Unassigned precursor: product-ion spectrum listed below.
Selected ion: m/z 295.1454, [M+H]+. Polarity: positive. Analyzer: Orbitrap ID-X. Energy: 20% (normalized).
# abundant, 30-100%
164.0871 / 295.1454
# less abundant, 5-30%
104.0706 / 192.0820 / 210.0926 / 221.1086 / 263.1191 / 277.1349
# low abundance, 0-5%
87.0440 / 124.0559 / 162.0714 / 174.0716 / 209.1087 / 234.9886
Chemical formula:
C15H19FN2O3
Identify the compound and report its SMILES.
C(CC(=O)OC)NC(=O)C1CCN(c2ccccc2F)C1
